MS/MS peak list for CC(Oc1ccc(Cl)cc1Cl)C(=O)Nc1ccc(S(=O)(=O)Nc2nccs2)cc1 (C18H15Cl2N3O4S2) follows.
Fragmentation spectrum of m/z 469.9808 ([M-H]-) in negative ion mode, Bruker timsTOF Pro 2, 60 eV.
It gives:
160.9566; 100
146.0610; 13
131.0382; 8
97.9943; 6
107.0373; 4
210.0248; 4
124.9792; 4
155.0050; 3
